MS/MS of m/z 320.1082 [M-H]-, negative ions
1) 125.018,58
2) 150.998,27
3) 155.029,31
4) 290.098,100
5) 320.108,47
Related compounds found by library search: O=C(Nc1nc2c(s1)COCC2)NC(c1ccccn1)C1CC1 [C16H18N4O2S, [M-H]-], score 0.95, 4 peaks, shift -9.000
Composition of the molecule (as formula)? C15H19N3O3S
Main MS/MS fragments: 290.098 C14H16N3O2S-; 155.029 C6H7N2OS-; 150.998 C6H3N2OS-; 125.018 C5H5N2S-
Calc. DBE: 8
Which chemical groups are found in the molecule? urea; thiazole
Give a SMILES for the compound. O=C(NCC1CC2OC1C1CC21)Nc1nc2c(s1)COCC2
Instrument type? Bruker timsTOF Pro 2
CE: 20 eV
Collision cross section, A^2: 184.3
